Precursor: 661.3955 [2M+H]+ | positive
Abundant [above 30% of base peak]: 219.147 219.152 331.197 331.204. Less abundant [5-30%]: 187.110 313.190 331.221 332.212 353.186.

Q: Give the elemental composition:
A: C19H26N2O3
Q: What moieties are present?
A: amide, lactam, alcohol, benzene ring
Q: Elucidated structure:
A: Cc1cc(C)c(N2CCC(NC(=O)C3(O)CCCC3)C2=O)c(C)c1
Q: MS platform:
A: Bruker timsTOF Pro 2
Q: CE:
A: 40 eV
